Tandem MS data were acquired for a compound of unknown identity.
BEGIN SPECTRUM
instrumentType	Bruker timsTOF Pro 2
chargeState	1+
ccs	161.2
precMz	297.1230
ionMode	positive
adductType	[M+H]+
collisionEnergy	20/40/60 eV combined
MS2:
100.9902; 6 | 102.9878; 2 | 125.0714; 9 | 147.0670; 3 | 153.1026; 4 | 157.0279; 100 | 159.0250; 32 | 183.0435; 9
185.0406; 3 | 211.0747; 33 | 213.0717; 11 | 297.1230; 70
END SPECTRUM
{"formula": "C12H17ClN6O", "smiles": "Nc1ncnc(N2CCC(N3CCNC3=O)CC2)c1Cl", "name": "1-[1-(6-amino-5-chloropyrimidin-4-yl)piperidin-4-yl]imidazolidin-2-one"}
